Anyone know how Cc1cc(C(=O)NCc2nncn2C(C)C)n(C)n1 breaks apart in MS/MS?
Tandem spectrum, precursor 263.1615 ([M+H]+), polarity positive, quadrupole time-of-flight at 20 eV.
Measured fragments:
SMALL (up to 5%):
97.077 124.088
MEDIUM (5 to 30%):
203.105
LARGE (over 30%):
123.056 221.115 263.162
Ion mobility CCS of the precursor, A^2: 167.2
